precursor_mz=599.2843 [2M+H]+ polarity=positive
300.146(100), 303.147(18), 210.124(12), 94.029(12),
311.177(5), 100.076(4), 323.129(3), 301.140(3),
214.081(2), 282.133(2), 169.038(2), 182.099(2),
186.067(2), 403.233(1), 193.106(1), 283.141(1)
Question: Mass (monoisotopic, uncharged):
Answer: 299.1382
Question: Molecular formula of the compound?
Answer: C15H17N5O2
Question: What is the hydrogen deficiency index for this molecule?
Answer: 10
Question: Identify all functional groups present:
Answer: alcohol; benzene ring; pyrimidine
Question: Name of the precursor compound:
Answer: 6-(2-hydroxy-3-methylbutyl)-3-phenyl-3H,6H,7H-[1,2,3]triazolo[4,5-d]pyrimidin-7-one
Question: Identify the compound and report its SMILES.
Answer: CC(C)C(O)Cn1cnc2c(nnn2-c2ccccc2)c1=O
Question: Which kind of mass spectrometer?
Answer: Bruker timsTOF Pro 2
Question: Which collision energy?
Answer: 40 eV
Question: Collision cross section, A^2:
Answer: 239.9
